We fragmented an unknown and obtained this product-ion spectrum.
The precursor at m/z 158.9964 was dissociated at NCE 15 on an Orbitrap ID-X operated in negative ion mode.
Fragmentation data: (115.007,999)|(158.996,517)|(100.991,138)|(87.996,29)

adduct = [M-H]-
formula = C5H5ClN2O2
groups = carboxylic acid; pyrazole; aryl chloride
smiles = O=C(O)Cn1cc(Cl)cn1
